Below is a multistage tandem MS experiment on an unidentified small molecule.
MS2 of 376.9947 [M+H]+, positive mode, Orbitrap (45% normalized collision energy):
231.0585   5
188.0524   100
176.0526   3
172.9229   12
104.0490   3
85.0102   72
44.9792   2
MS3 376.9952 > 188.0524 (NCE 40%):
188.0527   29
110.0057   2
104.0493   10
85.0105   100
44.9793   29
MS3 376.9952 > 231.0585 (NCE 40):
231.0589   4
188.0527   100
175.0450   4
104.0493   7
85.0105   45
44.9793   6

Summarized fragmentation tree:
C16H14BrN2O2S+ -(C5H4BrNO2)-> C11H10NS+
C16H14BrN2O2S+ -(C4H3BrO)-> C12H11N2OS+
Chemical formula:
C16H13BrN2O2S
Putative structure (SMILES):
O=C(NCCc1csc(-c2ccccc2)n1)c1ccc(Br)o1
